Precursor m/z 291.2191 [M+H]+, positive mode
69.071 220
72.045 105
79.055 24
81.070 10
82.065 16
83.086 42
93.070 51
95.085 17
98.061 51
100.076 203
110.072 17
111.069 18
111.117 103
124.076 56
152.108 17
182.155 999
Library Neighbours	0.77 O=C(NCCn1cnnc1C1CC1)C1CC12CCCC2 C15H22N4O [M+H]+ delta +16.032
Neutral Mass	290.2107
Candidate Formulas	C13H27FN4O2 (+0.1 ppm), C14H31N2O2P (-1.7 ppm), C15H31ClN2O (-2.3 ppm), C16H26N4O (+4.0 ppm), C13H30N4OS (-7.6 ppm); 8 CHNOPSFCl formulas within 10 ppm
Formula	C16H26N4O
Rdbe	6
Smiles	CCC1CCC(C(=O)NCCn2cnnc2C2CC2)CC1
Instrument	Bruker timsTOF Pro 2
Collision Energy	60 eV
